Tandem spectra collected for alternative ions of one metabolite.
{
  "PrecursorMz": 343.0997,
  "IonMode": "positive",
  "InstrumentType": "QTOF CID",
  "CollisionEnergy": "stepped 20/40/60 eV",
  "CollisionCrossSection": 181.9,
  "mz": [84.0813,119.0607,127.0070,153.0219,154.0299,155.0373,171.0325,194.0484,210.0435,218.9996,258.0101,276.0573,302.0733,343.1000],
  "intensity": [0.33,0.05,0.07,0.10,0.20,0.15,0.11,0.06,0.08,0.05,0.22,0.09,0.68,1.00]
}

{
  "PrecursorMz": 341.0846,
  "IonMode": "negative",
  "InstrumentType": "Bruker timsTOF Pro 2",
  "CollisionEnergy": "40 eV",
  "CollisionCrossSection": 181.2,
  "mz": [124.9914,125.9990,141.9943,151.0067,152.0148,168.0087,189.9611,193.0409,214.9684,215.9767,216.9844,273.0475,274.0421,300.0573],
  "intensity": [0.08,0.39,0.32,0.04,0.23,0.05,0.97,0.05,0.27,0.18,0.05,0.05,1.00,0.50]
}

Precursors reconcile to 342.0924 from 343.0997 as [M+H]+; 342.0919 from 341.0846 as [M-H]-.
FORMULA	C14H19ClN4O2S
FRAGMENTS	from the [M+H]+ precursor, 302.0733 C12H17ClN3O2S+, 258.0101 C9H9ClN3O2S+, 155.0373 C7H8ClN2+, 153.0219 C7H6ClN2+, 84.0813 C5H10N+
NAME	5-chloro-N-(1-cyanopropan-2-yl)-6-(piperidin-1-yl)pyridine-3-sulfonamide
SMILES	CC(CC#N)NS(=O)(=O)c1cnc(N2CCCCC2)c(Cl)c1
